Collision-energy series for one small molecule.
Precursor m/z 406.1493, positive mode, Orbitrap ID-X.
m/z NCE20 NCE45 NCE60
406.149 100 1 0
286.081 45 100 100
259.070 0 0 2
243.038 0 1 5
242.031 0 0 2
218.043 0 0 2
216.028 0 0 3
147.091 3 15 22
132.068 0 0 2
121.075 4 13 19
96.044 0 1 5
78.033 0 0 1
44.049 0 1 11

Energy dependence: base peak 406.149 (C22H21FN5S+) at low CE -> 286.081 (C15H13FN3S+) at high CE.
1. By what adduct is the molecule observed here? [M+H]+
2. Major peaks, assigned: 286.081 C15H13FN3S+, 147.091 C9H11N2+, 121.075 C7H9N2+, 44.049 C2H6N+
3. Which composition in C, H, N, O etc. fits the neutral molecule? C22H20FN5S
4. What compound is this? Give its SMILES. c1ccc(N2CCN(c3ncnc4sc(C)c(-c5ccc(F)cc5)c34)CC2)nc1
